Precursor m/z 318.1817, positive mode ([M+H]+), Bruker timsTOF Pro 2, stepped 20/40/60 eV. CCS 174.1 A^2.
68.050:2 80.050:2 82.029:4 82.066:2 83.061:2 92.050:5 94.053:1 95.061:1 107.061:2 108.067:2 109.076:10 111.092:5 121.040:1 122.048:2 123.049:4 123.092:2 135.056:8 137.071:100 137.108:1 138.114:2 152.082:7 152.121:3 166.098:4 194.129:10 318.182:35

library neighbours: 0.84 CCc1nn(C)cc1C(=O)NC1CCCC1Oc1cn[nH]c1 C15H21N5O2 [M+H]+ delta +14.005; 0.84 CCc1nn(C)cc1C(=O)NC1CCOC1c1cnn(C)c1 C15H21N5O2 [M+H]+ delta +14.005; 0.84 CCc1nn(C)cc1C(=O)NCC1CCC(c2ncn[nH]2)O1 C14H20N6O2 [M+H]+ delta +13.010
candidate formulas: C12H26F3N3OS (-1.4 ppm), C17H23N3O3 (+1.5 ppm), C13H27F3NO2P (+4.0 ppm), C15H22F3N3O (+9.2 ppm); 23 CHNOPSFCl formulas within 10 ppm
formula: C17H23N3O3
smiles: CCc1c(C(=O)NCC(C)Oc2ccc(OC)cc2)cnn1C
